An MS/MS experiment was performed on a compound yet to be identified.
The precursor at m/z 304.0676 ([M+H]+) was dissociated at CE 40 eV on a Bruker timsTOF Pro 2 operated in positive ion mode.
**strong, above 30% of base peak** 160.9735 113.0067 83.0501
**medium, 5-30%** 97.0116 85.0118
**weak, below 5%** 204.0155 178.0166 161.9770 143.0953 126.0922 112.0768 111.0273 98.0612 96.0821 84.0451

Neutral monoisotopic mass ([M+H]+): 304.0676 - 1.0073 = 303.0603 Da
Candidates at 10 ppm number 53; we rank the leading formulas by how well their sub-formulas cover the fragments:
C10H11F2N5O2S +0.6 ppm, 100%
C8H13F3N3O4P +2.5 ppm, 100%
C12H17NO4S2 +1.4 ppm, 98%
Tie-break: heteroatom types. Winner C12H17NO4S2 (+1.4 ppm, RDBE 5); runner-up C10H11F2N5O2S needs more element kinds.
Annotated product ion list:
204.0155 C7H10NO2S2+, loss of C5H8O2
160.9735 C5H5O2S2+, loss of C7H13NO2
97.0116 C5H5S+, loss of C7H13NO4S
85.0118 C4H5S+, loss of C8H13NO4S
83.0501 C5H7O+, loss of C7H11NO3S2
Thus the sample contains 6-[(4-methylthiophen-2-yl)sulfonyl]-2,9-dioxa-6-azaspiro[4.5]decane (C12H17NO4S2), drawn as Cc1csc(S(=O)(=O)N2CCOCC23CCOC3)c1.
